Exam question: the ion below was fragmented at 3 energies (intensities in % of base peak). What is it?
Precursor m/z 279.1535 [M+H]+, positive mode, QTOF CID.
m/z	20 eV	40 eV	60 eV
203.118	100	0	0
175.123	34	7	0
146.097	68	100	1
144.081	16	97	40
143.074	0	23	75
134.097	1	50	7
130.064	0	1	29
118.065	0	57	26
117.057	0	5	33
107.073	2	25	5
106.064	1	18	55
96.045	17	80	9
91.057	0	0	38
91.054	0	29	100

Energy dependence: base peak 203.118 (C12H15N2O+) at low CE -> 91.054 (C7H7+) at high CE.
{"fragments": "203.118 C12H15N2O+, 175.123 C11H15N2+, 146.097 C10H12N+, 144.081 C10H10N+, 143.074 C10H9N+, 134.097 C9H12N+, 130.064 C9H8N+, 118.065 C8H8N+", "formula": "C15H22N2OS", "smiles": "CC(C)SCc1cccc(NC2CCN(C)C2=O)c1"}
